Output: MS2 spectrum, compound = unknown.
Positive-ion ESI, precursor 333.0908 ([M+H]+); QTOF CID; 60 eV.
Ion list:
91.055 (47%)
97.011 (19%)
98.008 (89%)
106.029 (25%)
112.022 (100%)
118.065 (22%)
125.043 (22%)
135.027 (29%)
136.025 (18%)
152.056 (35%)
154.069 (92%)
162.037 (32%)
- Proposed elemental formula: C16H16N2O4S
- Output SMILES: O=C(O)c1cc(NC(=O)c2scnc2C2CCCC2)ccc1O
